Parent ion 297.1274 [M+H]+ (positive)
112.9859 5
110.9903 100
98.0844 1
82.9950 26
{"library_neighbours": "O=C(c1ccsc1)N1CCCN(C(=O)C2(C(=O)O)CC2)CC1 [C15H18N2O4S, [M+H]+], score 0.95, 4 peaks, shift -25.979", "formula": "C14H20N2O3S", "fragments": "110.9903 C5H3OS+; 82.9950 C4H3S+", "groups": "carboxylic acid, amide, tertiary amine, thiophene", "smiles": "CCC(C(=O)O)N1CCCN(C(=O)c2ccsc2)CC1", "instrument": "Bruker timsTOF Pro 2", "collision_energy": "60 eV", "ccs": "164.2"}
